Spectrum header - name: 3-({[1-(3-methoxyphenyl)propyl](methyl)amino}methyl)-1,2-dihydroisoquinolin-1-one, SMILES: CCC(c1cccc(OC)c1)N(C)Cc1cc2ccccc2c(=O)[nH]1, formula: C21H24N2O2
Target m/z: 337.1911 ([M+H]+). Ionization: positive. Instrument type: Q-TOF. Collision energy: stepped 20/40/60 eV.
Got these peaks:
121.065 999 C8H9O+
158.061 497 C10H8NO+
189.103 461 C11H13N2O+
149.097 427 C10H13O+
91.055 190 C7H7+
131.050 126 C9H7O+
337.192 113 C21H25N2O2+
103.055 51 C8H7+
77.040 48 C6H5+
187.087 31 C11H11N2O+
130.066 23 C9H8N+
